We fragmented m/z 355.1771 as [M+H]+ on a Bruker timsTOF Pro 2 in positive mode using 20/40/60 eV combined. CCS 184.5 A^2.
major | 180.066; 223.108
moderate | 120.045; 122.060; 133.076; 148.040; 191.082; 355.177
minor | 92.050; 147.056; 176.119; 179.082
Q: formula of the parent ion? C19H23N4O3+
What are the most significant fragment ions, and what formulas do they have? 223.108 C11H15N2O3+; 180.066 C9H10NO3+; 133.076 C8H9N2+
Q: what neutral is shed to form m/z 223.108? C8H8N2
Top-ranked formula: C19H22N4O3
Unsaturation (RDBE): 11
Substructures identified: ester, amide, methoxy, benzene ring, imidazole
Annotated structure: COC(=O)c1c(C)[nH]c(C(=O)NCCn2c(C)nc3ccccc32)c1C
